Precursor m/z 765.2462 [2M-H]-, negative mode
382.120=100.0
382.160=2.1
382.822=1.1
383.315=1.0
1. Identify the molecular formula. C20H18FN3O4
2. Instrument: Bruker timsTOF Pro 2
3. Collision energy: stepped 20/40/60 eV
4. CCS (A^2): 275.8
